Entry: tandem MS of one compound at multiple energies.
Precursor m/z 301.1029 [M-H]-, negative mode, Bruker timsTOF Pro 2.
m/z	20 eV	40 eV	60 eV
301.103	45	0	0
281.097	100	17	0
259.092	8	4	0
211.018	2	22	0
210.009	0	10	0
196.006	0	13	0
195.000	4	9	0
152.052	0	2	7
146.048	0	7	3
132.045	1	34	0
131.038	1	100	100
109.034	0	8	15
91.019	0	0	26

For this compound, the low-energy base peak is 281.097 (C13H17N2O3S-) and the high-energy base peak is 131.038 (C8H5NO-).
{"fragments": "281.097 C13H17N2O3S-; 211.018 C8H7N2O3S-; 196.006 C8H6NO3S-; 132.045 C8H6NO-; 131.038 C8H5NO-", "formula": "C13H19FN2O3S", "smiles": "CCC(C)(C)NS(=O)(=O)c1ccc(F)c(NC(C)=O)c1", "name": "N-{2-fluoro-5-[(2-methylbutan-2-yl)sulfamoyl]phenyl}acetamide"}
